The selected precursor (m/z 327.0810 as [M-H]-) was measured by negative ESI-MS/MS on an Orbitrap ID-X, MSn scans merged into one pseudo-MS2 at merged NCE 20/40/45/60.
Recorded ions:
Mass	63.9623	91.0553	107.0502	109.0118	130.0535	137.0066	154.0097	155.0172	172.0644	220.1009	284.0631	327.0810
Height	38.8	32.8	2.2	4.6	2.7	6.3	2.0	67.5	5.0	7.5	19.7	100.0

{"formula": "C17H16N2O3S", "groups": "aniline nitrogen; sulfonamide; benzene ring", "smiles": "Cc1ncc(-c2ccc(NS(=O)(=O)c3ccccc3C)cc2)o1"}
